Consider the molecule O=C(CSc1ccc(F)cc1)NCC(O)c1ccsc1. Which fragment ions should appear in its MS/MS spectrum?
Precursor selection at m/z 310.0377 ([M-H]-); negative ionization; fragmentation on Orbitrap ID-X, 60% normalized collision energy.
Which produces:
# high [> 30 %]
41.9979, 127.0012
# mid [5–30 %]
82.9952, 90.9851, 95.0293, 113.0057
# low [≤ 5 %]
60.9746, 72.9746, 85.0108, 141.0169
